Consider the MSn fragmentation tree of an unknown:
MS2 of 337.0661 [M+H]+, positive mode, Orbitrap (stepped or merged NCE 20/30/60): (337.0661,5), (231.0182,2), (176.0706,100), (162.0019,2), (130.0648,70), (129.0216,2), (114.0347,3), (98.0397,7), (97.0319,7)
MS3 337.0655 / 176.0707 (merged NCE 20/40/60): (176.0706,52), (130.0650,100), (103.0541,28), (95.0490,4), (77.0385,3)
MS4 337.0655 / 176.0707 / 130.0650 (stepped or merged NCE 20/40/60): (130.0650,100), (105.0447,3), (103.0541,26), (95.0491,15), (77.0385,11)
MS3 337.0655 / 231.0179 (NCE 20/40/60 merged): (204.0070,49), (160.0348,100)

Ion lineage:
C15H14FN2O4S+, minus C5H4FNO2S gives C10H10NO2+, minus CH2O2 gives C9H8N+
- Formula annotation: C15H13FN2O4S
- Resolved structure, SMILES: O=C(O)C1Cc2ccccc2CN1S(=O)(=O)c1cncc(F)c1
